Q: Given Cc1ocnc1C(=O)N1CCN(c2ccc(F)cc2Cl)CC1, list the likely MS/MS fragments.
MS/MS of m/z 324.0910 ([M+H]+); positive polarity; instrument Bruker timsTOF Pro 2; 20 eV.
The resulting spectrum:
110.0242 / 16.3 = C5H4NO2+, 153.0664 / 37.8 = C7H9N2O2+, 172.0327 / 2.9 = C8H8ClFN+, 179.0820 / 23.6 = C9H11N2O2+, 213.0586 / 2.2 = C10H11ClFN2+, 281.0494 / 72.2 = C13H11ClFN2O2+, 324.0917 / 100.0 = C15H16ClFN3O2+
CCS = 171.3
